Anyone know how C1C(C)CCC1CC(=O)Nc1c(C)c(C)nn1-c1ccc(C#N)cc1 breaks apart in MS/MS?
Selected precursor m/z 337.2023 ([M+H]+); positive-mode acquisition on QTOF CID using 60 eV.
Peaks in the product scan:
81.0694 (91, C6H9+), 95.0607 (133, C5H7N2+), 102.0340 (265, C7H4N+), 117.0447 (70), 118.0523 (83), 128.0497 (326), 129.0463 (192), 131.0607 (70), 143.0609 (264), 145.0762 (330), 155.0608 (999), 157.0637 (838), 159.0677 (101), 169.0766 (115, C11H9N2+), 170.0743 (83), 171.0781 (79), 172.0874 (123, C10H10N3+), 196.0869 (73, C12H10N3+), 198.0907 (78), 213.1135 (264, C12H13N4+)
Collision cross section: 190.4
